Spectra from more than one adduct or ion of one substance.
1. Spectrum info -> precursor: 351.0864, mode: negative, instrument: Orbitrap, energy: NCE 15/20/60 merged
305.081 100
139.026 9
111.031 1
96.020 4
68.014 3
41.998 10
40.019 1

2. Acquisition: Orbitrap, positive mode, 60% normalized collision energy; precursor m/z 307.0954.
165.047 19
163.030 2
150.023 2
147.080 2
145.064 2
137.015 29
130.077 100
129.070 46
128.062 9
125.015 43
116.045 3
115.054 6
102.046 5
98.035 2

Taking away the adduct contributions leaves 306.0882 from 351.0864 as [M+HCOO]-, 306.0881 from 307.0954 as [M+H]+.
formula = C14H15ClN4O2
fragments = from the [M+H]+ precursor, 165.047 C10H10Cl+, 137.015 C8H6Cl+, 130.077 C10H10+, 129.070 C10H9+, 125.015 C7H6Cl+
smiles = O=C(NCc1n[nH]c(=O)[nH]1)C1(c2cccc(Cl)c2)CCC1
